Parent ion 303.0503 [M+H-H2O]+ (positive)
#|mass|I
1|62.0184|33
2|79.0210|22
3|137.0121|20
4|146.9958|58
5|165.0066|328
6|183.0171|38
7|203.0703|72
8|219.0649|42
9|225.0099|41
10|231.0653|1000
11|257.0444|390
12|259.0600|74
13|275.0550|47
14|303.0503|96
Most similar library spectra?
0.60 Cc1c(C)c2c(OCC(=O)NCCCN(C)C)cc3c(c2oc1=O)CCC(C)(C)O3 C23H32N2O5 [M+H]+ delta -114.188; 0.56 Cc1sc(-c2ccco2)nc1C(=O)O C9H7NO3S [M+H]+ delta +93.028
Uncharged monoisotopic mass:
320.0532
Formula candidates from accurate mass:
C15H12O8 (+1.2 ppm), C11H16F4O2S2 (+2.5 ppm), C10H13ClN4O6 (+3.8 ppm), C8H10ClFN8O3 (-3.9 ppm); 43 CHNOPSFCl formulas within 5 ppm
So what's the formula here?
C15H12O8
The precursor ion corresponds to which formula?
C15H11O7+
Formula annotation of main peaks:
259.0600 C14H11O5+, 257.0444 C14H9O5+, 231.0653 C13H11O4+
Assigned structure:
COc1cc(O)c(C(=O)O)c(-c2c(C)cc(C(=O)O)oc2=O)c1
State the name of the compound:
alternarian acid
MS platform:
Orbitrap ID-X
Collision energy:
NCE 30
